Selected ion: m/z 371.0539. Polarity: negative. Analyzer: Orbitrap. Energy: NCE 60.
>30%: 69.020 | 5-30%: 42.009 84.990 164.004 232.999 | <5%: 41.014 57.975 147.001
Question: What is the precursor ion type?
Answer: [M-H]-
Question: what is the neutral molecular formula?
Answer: C13H11F3N6O2S
Question: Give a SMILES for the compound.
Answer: O=C(CCCn1cnnn1)Nc1nc2ccc(OC(F)(F)F)cc2s1
